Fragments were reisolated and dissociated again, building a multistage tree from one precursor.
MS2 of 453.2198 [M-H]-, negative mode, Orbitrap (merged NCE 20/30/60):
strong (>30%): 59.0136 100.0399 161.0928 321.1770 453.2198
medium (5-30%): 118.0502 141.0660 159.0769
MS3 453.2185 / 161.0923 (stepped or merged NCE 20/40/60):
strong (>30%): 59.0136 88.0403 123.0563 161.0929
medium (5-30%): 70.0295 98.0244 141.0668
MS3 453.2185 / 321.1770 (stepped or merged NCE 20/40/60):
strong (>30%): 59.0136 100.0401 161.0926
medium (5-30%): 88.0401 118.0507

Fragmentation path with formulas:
C17H33N4O10-, minus C11H20N2O7 gives C6H13N2O3-
C17H33N4O10-, minus C5H8O4 gives C12H25N4O6-
Q: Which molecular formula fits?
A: C17H34N4O10
Q: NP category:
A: Carbohydrates / Polyols
Q: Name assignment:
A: ribostamycin
Q: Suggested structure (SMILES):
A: OCC1OC(OC2C(O)C(N)CC(N)C2OC2OC(CN)C(O)C(O)C2N)C(O)C1O
